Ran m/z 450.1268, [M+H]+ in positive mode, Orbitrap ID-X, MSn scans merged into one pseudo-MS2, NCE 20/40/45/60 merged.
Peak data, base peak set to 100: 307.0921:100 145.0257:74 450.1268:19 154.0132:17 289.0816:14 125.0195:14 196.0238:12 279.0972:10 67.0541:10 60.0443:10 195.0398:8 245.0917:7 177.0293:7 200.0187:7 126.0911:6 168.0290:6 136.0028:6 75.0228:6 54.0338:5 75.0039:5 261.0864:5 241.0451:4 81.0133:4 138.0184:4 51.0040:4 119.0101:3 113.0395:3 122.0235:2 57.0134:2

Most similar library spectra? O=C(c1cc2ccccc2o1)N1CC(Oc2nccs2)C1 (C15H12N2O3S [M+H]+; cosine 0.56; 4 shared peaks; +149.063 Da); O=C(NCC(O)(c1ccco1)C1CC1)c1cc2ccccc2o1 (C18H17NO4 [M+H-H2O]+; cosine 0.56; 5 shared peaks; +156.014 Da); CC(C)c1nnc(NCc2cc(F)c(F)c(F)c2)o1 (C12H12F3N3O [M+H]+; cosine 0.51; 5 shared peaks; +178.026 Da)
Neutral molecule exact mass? 449.1199
What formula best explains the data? C21H18F3N3O5
Fragment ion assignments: 289.0816 C14H13N2O5+; 195.0398 C8H7N2O4+; 125.0195 C7H3F2+; 67.0541 C5H7+; 60.0443 C2H6NO+
rdbe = 13
Class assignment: Pyridinecarboxylic acids and derivatives
Propose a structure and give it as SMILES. O=C(NCc1c(F)cc(F)cc1F)c1cn2c(c(O)c1=O)C(=O)N1C3CCC(C3)OC1C2
Name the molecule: Bictegravir
